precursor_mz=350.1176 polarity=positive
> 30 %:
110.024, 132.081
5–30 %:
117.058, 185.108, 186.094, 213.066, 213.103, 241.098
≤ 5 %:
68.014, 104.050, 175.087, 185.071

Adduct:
[M+H]+
Which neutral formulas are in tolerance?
C16H19N3O4S (+2.0 ppm), C18H20ClNO4 (+6.4 ppm), C9H19F3N5O4P (-6.7 ppm); 86 CHNOPSFCl formulas within 10 ppm
Deduce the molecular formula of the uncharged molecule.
C16H19N3O4S
Peak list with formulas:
213.103 C13H13N2O+, 132.081 C9H10N+, 110.024 C5H4NO2+
Annotated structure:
Cc1ocnc1C(=O)N1CCCc2ccc(S(=O)(=O)N(C)C)cc21
Which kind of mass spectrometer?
Bruker timsTOF Pro 2
Collision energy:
40 eV
CCS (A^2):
176.1
